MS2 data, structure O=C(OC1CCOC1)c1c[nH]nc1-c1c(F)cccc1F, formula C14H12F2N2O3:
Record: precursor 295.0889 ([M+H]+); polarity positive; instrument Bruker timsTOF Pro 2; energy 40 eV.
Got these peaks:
# Ion m/z	I(rel)
127.036	133
134.041	738
140.031	140
141.045	147
154.047	417
181.058	1000
207.038	259
225.047	384
